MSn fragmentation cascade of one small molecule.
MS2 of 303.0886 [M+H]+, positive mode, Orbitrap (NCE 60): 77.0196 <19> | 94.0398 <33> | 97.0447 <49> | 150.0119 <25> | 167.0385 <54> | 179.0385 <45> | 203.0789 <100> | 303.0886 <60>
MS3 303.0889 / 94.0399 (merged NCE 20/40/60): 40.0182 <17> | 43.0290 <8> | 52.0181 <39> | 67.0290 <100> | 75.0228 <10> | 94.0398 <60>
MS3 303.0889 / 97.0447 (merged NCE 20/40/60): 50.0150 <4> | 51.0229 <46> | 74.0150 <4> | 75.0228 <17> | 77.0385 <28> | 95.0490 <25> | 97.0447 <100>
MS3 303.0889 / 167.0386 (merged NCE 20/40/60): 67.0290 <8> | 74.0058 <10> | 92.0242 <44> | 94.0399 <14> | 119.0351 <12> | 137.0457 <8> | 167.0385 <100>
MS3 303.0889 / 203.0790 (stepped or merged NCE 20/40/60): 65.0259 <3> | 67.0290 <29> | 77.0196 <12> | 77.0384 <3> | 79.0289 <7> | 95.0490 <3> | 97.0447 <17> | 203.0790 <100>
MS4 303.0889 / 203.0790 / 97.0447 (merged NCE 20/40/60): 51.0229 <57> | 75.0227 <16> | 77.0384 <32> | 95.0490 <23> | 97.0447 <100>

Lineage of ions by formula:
C12H14F3N4S+, minus C6H8F2N4S gives C6H6F+
C12H14F3N4S+, minus C6H7F3 gives C6H7N4S+
Which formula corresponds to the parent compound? C12H13F3N4S
Which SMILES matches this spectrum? CSc1ncc(C#N)c(N2CCC(C(F)(F)F)CC2)n1
What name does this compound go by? 2-(methylsulfanyl)-4-[4-(trifluoromethyl)piperidin-1-yl]pyrimidine-5-carbonitrile
